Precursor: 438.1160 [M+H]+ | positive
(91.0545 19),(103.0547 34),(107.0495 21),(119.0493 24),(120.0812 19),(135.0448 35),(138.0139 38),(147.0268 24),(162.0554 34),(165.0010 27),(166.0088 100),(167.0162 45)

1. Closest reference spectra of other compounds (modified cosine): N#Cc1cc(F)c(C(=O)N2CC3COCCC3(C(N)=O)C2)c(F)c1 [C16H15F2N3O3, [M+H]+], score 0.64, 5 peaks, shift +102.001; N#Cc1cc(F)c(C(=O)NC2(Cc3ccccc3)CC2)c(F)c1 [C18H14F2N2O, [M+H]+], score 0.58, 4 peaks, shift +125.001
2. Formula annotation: C19H23N3O5S2
3. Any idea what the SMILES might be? c12c(cccc1S(=O)(=O)NC)CN(C(=O)c1cc(S(=O)(=O)NC)ccc1C)CC2
4. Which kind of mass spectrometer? Bruker timsTOF Pro 2
5. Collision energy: 60 eV
6. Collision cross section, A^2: 204.4
